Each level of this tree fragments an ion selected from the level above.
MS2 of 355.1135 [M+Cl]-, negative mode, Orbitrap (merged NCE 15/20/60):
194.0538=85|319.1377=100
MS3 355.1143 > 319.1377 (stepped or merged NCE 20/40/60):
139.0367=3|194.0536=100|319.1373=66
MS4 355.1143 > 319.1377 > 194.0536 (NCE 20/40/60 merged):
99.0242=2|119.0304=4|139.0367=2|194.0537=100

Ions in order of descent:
C16H18ClF2N4O- -(ClH)-> C16H17F2N4O- -(C7H11NO)-> C9H6F2N3-
Formula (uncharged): C16H18F2N4O. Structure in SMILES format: O=C(CCC1CCNC1)Nc1cc(-c2cc(F)cc(F)c2)[nH]n1.
